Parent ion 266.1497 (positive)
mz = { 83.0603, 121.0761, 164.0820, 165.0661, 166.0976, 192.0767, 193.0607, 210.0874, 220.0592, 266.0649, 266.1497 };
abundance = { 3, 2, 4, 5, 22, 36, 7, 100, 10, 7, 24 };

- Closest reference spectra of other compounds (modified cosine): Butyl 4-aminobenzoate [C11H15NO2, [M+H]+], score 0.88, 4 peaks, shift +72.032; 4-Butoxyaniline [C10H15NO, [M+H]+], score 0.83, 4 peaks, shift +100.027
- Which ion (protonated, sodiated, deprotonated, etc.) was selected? [M+H]+
- Possible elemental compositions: C11H21F2N3S (0.0 ppm), C13H19N3O3 (-0.8 ppm), C8H20ClN7O (+2.4 ppm), C7H20N7O2P (+3.1 ppm)
- Determine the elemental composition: C13H19N3O3
- Interpreted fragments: 210.0874 C9H12N3O3+, 193.0607 C9H9N2O3+, 192.0767 C9H10N3O2+, 166.0976 C8H12N3O+, 165.0661 C8H9N2O2+, 164.0820 C8H10N3O+, 83.0603 C4H7N2+
- What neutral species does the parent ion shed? C4H8 (butene) to 210.0874
- Substructures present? carboxylic acid, lactam, pyrazole
- Elucidated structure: O=C1CC(C(=O)O)C(c2cnn(C)c2)N1C(C)(C)C
- MS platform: Orbitrap ID-X
- Collision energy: 15% (normalized)
